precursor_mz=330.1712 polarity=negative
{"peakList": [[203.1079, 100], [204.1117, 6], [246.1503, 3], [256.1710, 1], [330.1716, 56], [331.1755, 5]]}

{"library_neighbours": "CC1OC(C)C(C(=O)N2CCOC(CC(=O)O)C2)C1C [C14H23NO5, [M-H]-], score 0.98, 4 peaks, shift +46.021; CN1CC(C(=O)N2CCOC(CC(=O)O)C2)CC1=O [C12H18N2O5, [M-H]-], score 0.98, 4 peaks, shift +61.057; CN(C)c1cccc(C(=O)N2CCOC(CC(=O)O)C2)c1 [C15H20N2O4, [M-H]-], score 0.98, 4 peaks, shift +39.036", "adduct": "[M-H]-", "formula": "C19H25NO4", "fragments": "203.1079 C13H15O2-", "groups": "carboxylic acid, amide, benzene ring, morpholine", "smiles": "O=C(O)CC1CN(C(=O)C2CCC(c3ccccc3)CC2)CCO1", "instrument": "Bruker timsTOF Pro 2", "collision_energy": "stepped 20/40/60 eV", "ccs": "186.8"}
